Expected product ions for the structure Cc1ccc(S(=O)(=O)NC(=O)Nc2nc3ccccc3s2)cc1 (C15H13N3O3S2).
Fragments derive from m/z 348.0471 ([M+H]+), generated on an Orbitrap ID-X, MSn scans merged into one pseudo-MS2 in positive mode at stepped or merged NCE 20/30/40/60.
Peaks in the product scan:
abundant (>30%): 150.0008 151.0323 177.0117 | less abundant (5-30%): 51.0229 65.0385 78.0338 91.0541 105.0447 106.0287 109.0106 122.0059 124.0214 149.0168 155.0160 176.0278 348.0465
